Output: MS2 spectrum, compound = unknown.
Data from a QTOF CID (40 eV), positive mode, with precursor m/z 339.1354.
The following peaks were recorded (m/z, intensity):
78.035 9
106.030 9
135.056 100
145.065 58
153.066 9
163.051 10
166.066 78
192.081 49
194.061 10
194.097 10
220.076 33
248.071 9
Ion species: [M+H]+
Which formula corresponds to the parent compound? C19H18N2O4
Structure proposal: COC(=O)c1cc(C(=O)N(C)C(C)c2cc3ccccc3o2)ccn1
